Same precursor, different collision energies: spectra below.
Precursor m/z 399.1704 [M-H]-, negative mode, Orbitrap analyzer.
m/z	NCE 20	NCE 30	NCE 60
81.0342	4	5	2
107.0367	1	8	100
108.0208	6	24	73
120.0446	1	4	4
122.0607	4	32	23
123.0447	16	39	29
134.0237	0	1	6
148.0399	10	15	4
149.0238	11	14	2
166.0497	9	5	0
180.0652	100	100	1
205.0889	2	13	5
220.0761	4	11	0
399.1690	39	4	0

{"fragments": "220.0761 C15H10NO-; 180.0652 C9H10NO3-; 149.0238 C8H5O3-; 148.0399 C8H6NO2-; 123.0447 C7H7O2-; 122.0607 C7H8NO-; 108.0208 C6H4O2-", "formula": "C25H24N2O3", "smiles": "COc1ccccc1OCC(=O)NCC(c1ccccc1)c1c[nH]c2ccccc12"}
